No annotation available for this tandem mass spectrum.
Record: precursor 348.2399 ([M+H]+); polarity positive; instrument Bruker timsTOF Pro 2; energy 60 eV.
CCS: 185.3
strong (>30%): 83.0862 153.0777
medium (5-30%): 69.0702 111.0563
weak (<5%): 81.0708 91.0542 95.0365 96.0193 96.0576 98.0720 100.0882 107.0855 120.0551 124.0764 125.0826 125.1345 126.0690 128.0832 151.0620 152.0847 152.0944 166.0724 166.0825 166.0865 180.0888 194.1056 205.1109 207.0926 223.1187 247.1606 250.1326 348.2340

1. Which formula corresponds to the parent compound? C18H29N5O2
2. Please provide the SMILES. CCC(CC1CCCC1)C(=O)N(C)Cc1nnc2n1CCN(C)C2=O
